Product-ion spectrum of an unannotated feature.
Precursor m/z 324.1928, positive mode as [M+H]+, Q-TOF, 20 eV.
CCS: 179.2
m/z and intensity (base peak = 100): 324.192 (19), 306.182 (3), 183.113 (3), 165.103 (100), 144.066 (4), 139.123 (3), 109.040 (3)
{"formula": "C16H25N3O4", "smiles": "COC1CC(CC(=O)O)N(C(=O)c2cnn(CC(C)C)c2C)C1"}
